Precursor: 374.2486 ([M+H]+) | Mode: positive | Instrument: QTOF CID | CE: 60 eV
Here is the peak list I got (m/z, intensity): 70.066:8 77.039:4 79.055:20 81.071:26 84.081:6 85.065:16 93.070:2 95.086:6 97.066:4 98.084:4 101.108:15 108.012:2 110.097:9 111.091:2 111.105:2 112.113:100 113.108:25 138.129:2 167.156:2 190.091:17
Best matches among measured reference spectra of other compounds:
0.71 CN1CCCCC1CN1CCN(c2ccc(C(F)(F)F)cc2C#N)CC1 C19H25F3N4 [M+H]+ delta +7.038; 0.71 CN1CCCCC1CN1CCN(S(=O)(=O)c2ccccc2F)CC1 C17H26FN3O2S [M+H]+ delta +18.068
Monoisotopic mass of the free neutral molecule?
373.2399
Based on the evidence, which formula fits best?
C18H35N3O3S
What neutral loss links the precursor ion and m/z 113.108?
C12H23NO3S
Give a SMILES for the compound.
CN1CCN(CC2(C)CCN(S(=O)(=O)CC3CCCCO3)CC2)CC1
